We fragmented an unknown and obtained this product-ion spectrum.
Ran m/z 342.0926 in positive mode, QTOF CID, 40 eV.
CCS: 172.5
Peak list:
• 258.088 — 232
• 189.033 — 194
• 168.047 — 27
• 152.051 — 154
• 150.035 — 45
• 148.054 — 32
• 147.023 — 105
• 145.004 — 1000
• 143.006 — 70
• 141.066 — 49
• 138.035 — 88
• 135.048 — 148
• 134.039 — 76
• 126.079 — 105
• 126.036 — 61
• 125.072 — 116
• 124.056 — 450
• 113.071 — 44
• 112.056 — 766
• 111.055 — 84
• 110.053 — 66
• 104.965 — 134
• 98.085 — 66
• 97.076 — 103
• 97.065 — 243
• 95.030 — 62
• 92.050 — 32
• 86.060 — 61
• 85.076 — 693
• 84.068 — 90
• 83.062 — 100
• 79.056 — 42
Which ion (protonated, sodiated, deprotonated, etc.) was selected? [M+H]+
What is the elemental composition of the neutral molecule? C14H16FN3O4S
Please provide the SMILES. CCCc1noc(CS(=O)(=O)CC(=O)Nc2cccc(F)c2)n1
Identify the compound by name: N-(3-fluorophenyl)-2-[(3-propyl-1,2,4-oxadiazol-5-yl)methanesulfonyl]acetamide
